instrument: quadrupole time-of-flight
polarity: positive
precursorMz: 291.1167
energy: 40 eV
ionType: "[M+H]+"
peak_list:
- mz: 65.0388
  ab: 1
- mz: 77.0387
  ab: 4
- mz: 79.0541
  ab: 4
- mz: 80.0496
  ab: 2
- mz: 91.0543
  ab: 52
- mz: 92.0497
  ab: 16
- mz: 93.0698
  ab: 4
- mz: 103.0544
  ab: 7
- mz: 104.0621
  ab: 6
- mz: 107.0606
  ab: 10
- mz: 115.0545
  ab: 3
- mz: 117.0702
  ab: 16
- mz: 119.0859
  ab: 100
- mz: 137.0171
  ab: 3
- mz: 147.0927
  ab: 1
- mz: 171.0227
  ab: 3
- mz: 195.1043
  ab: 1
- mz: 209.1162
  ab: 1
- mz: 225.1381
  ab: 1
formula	C15H18N2O2S
groups	sulfonamide, benzene ring, pyridine
smiles	Cc1cc(C)c(S(=O)(=O)NCc2ccccn2)cc1C
